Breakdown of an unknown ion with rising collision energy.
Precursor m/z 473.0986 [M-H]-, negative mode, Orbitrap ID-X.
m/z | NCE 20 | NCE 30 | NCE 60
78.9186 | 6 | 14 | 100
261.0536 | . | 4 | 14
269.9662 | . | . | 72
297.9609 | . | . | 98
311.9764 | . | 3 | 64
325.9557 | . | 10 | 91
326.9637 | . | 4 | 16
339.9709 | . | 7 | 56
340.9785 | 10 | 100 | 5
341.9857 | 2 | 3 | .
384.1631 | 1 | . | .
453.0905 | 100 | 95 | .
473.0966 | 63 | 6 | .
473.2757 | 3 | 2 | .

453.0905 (C22H22BrN4O2-) rules the low-energy spectrum, and 78.9186 (Br-) rules the high-energy one.
1. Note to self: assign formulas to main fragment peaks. 453.0905 C22H22BrN4O2-; 340.9785 C15H8BrN3O2-; 339.9709 C15H7BrN3O2-; 326.9637 C14H6BrN3O2-; 325.9557 C14H5BrN3O2-; 311.9764 C14H7BrN3O-; 78.9186 Br-
2. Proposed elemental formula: C22H24BrFN4O2
3. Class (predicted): Organoheterocyclic compounds > Diazanaphthalenes > Benzodiazines
4. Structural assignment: COc1cc2c(Nc3ccc(Br)cc3F)ncnc2cc1OCC1CCN(C)CC1
5. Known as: Vandetanib
